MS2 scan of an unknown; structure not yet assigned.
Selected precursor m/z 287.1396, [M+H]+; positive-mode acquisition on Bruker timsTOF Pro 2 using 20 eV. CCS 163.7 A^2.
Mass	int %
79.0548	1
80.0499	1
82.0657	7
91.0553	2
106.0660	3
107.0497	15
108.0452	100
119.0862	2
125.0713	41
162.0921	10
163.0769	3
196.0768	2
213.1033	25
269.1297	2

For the [M+H]+ case the neutral comes to 287.1396 - 1.0073 = 286.1323 Da.
Tolerance 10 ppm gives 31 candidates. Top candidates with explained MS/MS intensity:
C16H18N2O3 +2.0 ppm, 100%
C11H19ClN6O +5.0 ppm, 100%
C10H19N6O2P +5.6 ppm, 100%
Equal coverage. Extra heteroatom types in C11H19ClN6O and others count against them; C16H18N2O3 stands (+2.0 ppm, RDBE 9).
Explaining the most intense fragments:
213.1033 C13H13N2O+, loss of C3H6O2
163.0769 C10H11O2+, loss of C6H8N2O
162.0921 C10H12NO+, loss of C6H7NO2
125.0713 C6H9N2O+, loss of C10H10O2
108.0452 C6H6NO+, loss of C10H13NO2
106.0660 C7H8N+, loss of C9H11NO3
82.0657 C5H8N+, loss of C11H11NO3
Fragments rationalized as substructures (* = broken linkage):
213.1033 *C(NC(=O)c1cccn1C)c1ccccc1
163.0769 *C(c1ccccc1)C(C)C(=O)O
125.0713 *NC(=O)c1cccn1C
108.0452 *C(=O)c1cccn1C
Compound: c1ccc(C(NC(=O)c2cccn2C)C(C)C(=O)O)cc1; Formula: C16H18N2O3
